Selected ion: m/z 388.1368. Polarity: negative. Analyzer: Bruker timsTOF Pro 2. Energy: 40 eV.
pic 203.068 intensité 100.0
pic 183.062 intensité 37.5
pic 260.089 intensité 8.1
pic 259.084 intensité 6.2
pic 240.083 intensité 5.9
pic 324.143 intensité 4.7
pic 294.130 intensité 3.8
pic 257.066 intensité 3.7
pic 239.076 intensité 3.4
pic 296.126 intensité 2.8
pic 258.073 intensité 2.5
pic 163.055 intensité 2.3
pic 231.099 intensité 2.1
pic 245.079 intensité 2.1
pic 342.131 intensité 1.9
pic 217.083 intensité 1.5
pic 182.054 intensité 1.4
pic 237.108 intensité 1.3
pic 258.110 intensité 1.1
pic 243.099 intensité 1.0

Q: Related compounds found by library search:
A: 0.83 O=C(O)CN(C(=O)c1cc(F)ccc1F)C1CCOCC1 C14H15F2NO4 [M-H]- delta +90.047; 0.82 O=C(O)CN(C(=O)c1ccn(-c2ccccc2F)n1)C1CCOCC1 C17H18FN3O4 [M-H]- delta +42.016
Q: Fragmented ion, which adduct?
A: [M-H]-
Q: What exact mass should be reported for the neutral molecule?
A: 389.1439
Q: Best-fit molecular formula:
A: C21H21F2NO4
Q: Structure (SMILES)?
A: Cc1cc(F)ccc1-c1ccc(C(=O)N(CC(=O)O)C2CCOCC2)cc1F
